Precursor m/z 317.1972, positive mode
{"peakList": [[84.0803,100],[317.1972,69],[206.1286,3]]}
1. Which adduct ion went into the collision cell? [M+H]+
2. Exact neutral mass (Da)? 316.1899
3. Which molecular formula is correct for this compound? C17H24N4O2
4. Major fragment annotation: 84.0803 C5H10N+
5. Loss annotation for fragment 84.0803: C12H15N3O2
6. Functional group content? amide, tertiary amine, pyridine, piperazine, pyrrolidine
7. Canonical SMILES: Cc1cccc(C(=O)N2CCN(C(=O)CN3CCCC3)CC2)n1
8. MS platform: Orbitrap ID-X
9. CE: NCE 20%
